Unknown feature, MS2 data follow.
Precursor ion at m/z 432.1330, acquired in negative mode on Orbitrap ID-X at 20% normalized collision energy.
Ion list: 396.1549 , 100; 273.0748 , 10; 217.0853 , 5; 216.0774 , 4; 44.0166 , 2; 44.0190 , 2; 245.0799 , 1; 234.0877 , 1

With [M+Cl]- as the ion type, we get M = 432.1330 - 34.9694 = 397.1636.
53 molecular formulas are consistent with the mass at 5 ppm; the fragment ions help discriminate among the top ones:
C21H23N3O5 -0.4 ppm, 97%
C13H27N5O7S +1.2 ppm, 97%
C14H20FN9O4 +3.5 ppm, 97%
Candidate C21H23N3O5 preferred (-0.4 ppm, RDBE 12); candidates such as C13H27N5O7S achieve the same coverage only with more heteroatom kinds.
Which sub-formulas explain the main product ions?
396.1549 C21H22N3O5-, loss of hydrogen chloride (ClH)
217.0853 C11H11N3O2-, loss of C10H12ClO3
216.0774 C11H10N3O2-, loss of C10H13ClO3
Assigned: Navarixin / C21H23N3O5 / CCC(Nc1c(Nc2cccc(C(=O)N(C)C)c2O)c(=O)c1=O)c1ccc(C)o1
